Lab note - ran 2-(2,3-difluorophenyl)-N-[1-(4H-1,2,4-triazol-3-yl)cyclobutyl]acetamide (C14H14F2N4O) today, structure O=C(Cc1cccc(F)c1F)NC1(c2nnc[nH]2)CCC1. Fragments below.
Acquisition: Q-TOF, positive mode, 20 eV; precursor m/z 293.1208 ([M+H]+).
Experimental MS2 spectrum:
122.0717 → 100 C6H8N3+; 139.0981 → 10 C6H11N4+; 172.0574 → 3 C8H8F2NO+; 293.1212 → 13 C14H15F2N4O+
CCS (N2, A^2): 164.1
